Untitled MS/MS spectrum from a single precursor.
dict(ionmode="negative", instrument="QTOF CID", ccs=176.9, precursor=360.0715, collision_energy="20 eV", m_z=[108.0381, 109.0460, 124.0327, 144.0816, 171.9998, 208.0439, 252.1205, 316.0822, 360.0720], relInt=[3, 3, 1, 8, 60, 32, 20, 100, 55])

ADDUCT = [M-H]-
FORMULA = C18H16FNO4S
SMILES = c1c(C)c(C(=O)O)cc(S(=O)(=O)N2CC3(CC3)c3ccccc32)c1F
NAME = 5-({1',2'-dihydrospiro[cyclopropane-1,3'-indol]-1'-yl}sulfonyl)-4-fluoro-2-methylbenzoic acid
